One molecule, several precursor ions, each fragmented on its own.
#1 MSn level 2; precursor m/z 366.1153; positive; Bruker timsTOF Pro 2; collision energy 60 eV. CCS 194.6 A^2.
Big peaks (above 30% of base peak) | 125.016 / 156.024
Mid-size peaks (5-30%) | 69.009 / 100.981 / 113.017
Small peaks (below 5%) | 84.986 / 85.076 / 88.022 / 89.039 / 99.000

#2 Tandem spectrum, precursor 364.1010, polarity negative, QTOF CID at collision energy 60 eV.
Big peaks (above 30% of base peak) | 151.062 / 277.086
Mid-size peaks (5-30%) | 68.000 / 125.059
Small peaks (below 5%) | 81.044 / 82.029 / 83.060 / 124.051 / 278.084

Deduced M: 365.1080 from 366.1153 as [M+H]+, 365.1083 from 364.1010 as [M-H]-.
formula	C16H20ClN5OS
fragments	from the [M-H]- precursor, 83.060 C4H7N2-, 68.000 C2N2O-
smiles	c1(CN2CCN(C(=O)Nc3nnc(CC)s3)CC2)ccc(Cl)cc1
